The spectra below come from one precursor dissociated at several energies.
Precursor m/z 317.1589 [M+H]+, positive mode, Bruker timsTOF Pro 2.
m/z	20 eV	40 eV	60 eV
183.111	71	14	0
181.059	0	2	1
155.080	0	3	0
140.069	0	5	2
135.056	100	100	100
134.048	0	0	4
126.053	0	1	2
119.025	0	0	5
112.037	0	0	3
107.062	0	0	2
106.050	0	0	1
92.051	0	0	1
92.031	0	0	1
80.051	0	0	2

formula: C14H19F3N4O
smiles: Cc1cc(NC(=O)N2CCCN(CC(F)(F)F)CC2)ccn1
